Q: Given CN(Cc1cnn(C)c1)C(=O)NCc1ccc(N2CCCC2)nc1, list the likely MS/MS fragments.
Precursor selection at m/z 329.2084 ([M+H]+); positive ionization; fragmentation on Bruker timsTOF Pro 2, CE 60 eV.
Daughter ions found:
162.067:100[C8H8N3O+] 202.098:49[C11H12N3O+] 204.114:34[C11H14N3O+] 133.040:18[C7H5N2O+] 119.061:10[C7H7N2+] 120.069:10[C7H8N2+] 161.108:9[C10H13N2+] 150.067:7[C7H8N3O+] 133.077:7[C8H9N2+] 162.116:5[C10H14N2+] 174.067:5[C9H8N3O+] 92.050:5[C6H6N+] 160.100:4[C10H12N2+] 106.066:4 187.074:4 105.045:4[C6H5N2+] 107.061:3[C6H7N2+]
Ion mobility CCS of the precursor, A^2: 175.7
